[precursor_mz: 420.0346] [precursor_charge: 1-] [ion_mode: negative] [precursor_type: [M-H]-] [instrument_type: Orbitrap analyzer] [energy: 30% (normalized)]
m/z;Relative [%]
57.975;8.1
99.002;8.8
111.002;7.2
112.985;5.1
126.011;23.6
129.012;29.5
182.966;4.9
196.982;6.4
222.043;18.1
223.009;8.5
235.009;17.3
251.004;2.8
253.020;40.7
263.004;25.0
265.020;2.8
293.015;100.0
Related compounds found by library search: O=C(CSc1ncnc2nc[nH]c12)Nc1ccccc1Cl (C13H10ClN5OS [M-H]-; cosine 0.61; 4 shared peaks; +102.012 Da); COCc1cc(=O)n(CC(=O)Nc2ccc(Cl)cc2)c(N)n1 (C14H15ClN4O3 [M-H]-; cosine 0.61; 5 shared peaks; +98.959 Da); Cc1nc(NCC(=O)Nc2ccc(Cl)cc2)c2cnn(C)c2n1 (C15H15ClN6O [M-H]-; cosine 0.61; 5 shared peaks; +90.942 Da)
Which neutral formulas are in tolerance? C19H17Cl2N3O2S (+0.1 ppm), C12H21FNO8PS2 (-2.7 ppm), C15H10ClF2N9S (-4.2 ppm), C9H18Cl2FN9OS2 (-4.3 ppm), C18H5F6N5O (+4.9 ppm); 138 CHNOPSFCl formulas within 5 ppm
Proposed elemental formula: C19H17Cl2N3O2S
Formula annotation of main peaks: 111.002 C4H3N2S-, 99.002 C3H3N2S-, 57.975 CNS-
What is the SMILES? O=C(CSc1ncc(CO)n1Cc1ccc(Cl)cc1)Nc1cccc(Cl)c1
